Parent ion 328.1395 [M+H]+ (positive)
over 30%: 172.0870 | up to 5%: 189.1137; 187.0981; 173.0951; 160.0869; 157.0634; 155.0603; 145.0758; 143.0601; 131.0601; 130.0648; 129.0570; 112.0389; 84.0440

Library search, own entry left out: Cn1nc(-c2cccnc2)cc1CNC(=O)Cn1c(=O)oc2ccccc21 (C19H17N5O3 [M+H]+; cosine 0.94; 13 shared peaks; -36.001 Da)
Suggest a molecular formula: C16H17N5O3
What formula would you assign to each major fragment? 172.0870 C10H10N3+, 160.0869 C9H10N3+, 143.0601 C9H7N2+
IHD? 11
Please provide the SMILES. C1CC(=O)N(CC(=O)NCc2cc(-c3cccnc3)nn2C)C1=O
Which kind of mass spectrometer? Orbitrap ID-X
Which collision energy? NCE 60
